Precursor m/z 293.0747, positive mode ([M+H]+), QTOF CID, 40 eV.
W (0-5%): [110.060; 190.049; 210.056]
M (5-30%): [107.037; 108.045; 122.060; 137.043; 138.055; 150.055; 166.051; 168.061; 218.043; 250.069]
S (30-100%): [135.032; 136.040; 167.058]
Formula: C11H11F3N2O4
Fragments: 250.069 C10H11F3NO3+, 150.055 C8H8NO2+, 138.055 C7H8NO2+, 136.040 C7H6NO2+, 135.032 C7H5NO2+
Neutral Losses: CHNO (isocyanic acid) to 250.069
Smiles: COC(=O)c1ccc(NC(N)=O)c(OCC(F)(F)F)c1
Name: methyl 4-(carbamoylamino)-3-(2,2,2-trifluoroethoxy)benzoate
